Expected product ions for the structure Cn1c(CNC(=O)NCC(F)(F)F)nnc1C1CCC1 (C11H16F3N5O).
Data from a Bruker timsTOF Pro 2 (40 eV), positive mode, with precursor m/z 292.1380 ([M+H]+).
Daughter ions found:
intense at m/z 122.0719 / 165.0779 [C7H9N4O+].
moderate at m/z 110.0713 [C5H8N3+] / 139.0985 / 150.1029 [C8H12N3+] / 193.1090 [C9H13N4O+] / 264.1069 [C9H13F3N5O+].
faint at m/z 138.1029 [C7H12N3+] / 167.1293 [C8H15N4+].
CCS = 163.3
